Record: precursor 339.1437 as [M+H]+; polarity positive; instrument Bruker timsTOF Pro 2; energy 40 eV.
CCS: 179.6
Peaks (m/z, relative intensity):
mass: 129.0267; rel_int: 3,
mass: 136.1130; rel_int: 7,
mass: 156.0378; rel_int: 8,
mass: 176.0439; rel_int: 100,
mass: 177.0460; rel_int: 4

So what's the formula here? C16H17F3N4O. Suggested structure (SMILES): N(C(=O)CNc1nccc(C(F)(F)F)n1)c1c(C)cc(C)cc1C.
